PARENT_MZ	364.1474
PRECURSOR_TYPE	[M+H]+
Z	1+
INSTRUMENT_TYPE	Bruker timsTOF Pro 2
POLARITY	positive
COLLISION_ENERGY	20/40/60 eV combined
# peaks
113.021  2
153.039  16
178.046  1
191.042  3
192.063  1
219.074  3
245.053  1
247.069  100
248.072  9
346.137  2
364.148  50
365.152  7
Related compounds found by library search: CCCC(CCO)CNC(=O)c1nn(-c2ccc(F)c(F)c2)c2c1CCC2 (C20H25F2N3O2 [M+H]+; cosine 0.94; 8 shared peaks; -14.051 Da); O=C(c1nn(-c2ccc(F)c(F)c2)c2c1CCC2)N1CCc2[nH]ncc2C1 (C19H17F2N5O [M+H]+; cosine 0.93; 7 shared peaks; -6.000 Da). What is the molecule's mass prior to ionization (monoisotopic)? 363.1394. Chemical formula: C18H19F2N3O3. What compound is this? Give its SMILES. O=C(NCC1COCCO1)c1nn(-c2ccc(F)c(F)c2)c2c1CCC2. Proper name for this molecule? 1-(3,4-difluorophenyl)-N-[(1,4-dioxan-2-yl)methyl]-1H,4H,5H,6H-cyclopenta[c]pyrazole-3-carboxamide.
